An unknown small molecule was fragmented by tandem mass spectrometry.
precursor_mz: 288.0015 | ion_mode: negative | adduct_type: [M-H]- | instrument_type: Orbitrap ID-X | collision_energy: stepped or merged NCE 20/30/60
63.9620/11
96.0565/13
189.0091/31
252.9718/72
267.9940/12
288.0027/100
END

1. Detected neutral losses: FH (hydrogen fluoride) to 267.9940
2. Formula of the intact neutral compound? C10H9ClFN3O2S
3. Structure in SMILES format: O=S(=O)(Nc1ccn(C)n1)c1cccc(Cl)c1F
